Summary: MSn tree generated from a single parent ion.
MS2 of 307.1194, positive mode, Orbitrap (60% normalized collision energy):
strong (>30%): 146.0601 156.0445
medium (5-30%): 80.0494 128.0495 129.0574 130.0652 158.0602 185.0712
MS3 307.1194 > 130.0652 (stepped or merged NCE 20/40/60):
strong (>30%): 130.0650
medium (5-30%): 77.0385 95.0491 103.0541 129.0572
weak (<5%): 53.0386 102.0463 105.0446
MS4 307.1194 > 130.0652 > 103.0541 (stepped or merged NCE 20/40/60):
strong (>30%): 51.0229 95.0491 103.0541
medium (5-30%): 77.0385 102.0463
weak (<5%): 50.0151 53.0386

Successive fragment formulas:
C17H15N4O2+ -(C8H7N3O2)-> C9H8N+ -(CHN)-> C8H7+
How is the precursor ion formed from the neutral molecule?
[M+H]+
Elemental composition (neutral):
C17H14N4O2
Tentative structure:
O=C(c1cncc2ccccc12)N1CCc2c(nc[nH]c2=O)C1
Substance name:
7-(isoquinoline-4-carbonyl)-3H,4H,5H,6H,7H,8H-pyrido[3,4-d]pyrimidin-4-one
